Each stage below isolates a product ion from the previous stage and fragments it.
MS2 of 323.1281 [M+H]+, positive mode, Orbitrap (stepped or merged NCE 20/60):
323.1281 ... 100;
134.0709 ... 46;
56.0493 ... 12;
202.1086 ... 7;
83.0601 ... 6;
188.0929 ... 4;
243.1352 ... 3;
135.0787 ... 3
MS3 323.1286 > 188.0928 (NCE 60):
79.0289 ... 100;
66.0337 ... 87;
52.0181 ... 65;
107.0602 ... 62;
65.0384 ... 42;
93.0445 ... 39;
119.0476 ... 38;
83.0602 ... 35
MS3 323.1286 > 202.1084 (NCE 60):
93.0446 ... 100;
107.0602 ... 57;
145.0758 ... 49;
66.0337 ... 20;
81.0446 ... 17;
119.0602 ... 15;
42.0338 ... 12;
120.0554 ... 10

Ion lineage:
C13H19N6O2S+ -(C4H9NO2S)-> C9H10N5+
C13H19N6O2S+ -(C3H7NO2S)-> C10H12N5+
Q: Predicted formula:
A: C13H18N6O2S
Q: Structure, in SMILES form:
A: Cc1nccn1-c1ccc(N2CCN(S(C)(=O)=O)CC2)nn1
